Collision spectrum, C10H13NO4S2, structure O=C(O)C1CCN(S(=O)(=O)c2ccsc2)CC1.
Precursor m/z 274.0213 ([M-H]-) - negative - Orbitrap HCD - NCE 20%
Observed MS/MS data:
# DOMINANT (30-100%)
230.0307	274.0205
# INTERMEDIATE (5-30%)
146.0275	146.9574	161.9682
# MINOR (0-5%)
64.9698	82.0657
